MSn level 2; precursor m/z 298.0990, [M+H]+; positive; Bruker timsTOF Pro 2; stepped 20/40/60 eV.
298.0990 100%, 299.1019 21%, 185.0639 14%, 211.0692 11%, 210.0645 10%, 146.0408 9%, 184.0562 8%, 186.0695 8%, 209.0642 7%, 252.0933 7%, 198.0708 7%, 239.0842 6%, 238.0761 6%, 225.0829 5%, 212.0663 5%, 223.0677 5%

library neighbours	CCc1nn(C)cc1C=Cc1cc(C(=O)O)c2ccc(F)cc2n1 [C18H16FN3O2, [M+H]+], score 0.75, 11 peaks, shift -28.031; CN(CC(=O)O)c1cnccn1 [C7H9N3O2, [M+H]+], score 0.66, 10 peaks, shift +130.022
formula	C16H12FN3O2
precursor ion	C16H13FN3O2+
smiles	Cn1nccc1C=Cc1cc(C(=O)O)c2ccc(F)cc2n1
